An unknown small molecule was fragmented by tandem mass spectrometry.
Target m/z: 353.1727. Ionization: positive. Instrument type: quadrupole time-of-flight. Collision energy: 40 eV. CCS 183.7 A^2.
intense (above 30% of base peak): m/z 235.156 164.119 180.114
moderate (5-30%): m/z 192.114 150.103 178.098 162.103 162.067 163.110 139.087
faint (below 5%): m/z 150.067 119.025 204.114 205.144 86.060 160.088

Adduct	[M+H]+
Formula	C18H20N6O2
Groups	amide; aniline nitrogen; nitrile; morpholine; pyrrolidine; pyrimidine
Smiles	N#Cc1c[nH]c(C(=O)N2CCOC(c3ccnc(N4CCCC4)n3)C2)c1
Name	5-{2-[2-(pyrrolidin-1-yl)pyrimidin-4-yl]morpholine-4-carbonyl}-1H-pyrrole-3-carbonitrile
